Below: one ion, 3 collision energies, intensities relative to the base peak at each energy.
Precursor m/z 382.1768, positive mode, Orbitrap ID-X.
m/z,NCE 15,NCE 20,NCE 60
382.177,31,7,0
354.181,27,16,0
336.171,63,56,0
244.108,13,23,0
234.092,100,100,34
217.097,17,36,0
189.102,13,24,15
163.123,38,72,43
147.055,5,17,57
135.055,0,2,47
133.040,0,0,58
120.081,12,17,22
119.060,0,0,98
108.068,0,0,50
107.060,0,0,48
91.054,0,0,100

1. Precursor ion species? [M+H]+
2. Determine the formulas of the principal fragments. 354.181 C20H24N3O3+, 336.171 C20H22N3O2+, 244.108 C13H14N3O2+, 217.097 C12H13N2O2+, 189.102 C11H13N2O+, 163.123 C10H15N2+, 147.055 C8H7N2O+, 135.055 C7H7N2O+
3. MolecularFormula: C21H23N3O4
4. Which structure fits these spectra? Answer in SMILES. O=C(O)C(Cc1ccccc1)NC(=O)N1c2ccccc2NC(=O)C1C(C)C
